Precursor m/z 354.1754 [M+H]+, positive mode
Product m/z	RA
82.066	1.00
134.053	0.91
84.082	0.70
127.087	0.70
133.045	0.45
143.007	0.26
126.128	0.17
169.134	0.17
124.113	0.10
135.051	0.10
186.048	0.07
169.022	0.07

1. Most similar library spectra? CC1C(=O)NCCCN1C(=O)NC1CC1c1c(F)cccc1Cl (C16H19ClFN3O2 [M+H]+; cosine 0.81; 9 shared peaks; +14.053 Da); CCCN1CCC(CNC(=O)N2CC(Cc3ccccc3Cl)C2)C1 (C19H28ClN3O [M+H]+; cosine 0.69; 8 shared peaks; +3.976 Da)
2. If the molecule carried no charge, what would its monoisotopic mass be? 353.1670
3. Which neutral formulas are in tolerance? C10H23F4N5O4 (-1.4 ppm), C18H25ClFN3O (+3.1 ppm), C11H27N7O2S2 (+3.8 ppm), C21H21F2N3 (-6.3 ppm), C18H22F3N3O (-9.6 ppm); 45 CHNOPSFCl formulas within 10 ppm
4. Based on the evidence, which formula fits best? C18H25ClFN3O
5. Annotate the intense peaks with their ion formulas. 134.053 C9H7F+; 133.045 C9H6F+; 127.087 C6H11N2O+; 84.082 C5H10N+; 82.066 C5H8N+
6. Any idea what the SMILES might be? CC(C)N1CCC(CNC(=O)NC2CC2c2c(F)cccc2Cl)C1
7. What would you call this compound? 3-[2-(2-chloro-6-fluorophenyl)cyclopropyl]-1-{[1-(propan-2-yl)pyrrolidin-3-yl]methyl}urea
8. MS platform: Bruker timsTOF Pro 2
9. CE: 60 eV
10. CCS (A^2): 185.3
